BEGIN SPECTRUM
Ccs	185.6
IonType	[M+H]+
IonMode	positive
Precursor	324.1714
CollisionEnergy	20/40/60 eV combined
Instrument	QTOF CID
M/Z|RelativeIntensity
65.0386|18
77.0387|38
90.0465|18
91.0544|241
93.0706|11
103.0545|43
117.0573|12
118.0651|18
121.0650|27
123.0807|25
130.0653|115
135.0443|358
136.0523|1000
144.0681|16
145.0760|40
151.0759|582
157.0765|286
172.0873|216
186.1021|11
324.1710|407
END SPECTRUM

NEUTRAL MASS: 323.1634
CANDIDATE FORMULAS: C19H21N3O2 (+2.3 ppm), C16H25ClF3N (+4.2 ppm), C11H25N5O4S (+4.3 ppm); 28 CHNOPSFCl formulas within 10 ppm
FORMULA: C19H21N3O2
SMILES: COc1cccc(CNCc2ccc(-n3ccnc3)cc2)c1OC
